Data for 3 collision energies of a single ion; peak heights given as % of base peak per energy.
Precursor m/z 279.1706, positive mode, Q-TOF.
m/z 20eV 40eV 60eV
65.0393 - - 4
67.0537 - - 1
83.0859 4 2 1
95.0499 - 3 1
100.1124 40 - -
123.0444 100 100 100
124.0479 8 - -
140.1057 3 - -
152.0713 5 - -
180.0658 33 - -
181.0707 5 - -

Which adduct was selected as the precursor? [M+H]+. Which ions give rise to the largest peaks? 180.0658 C9H10NO3+; 123.0444 C7H7O2+; 100.1124 C6H14N+. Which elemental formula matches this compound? C15H22N2O3. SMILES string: Cc1coc(C)c1C(=O)NCC(=O)NC1CCCCC1.
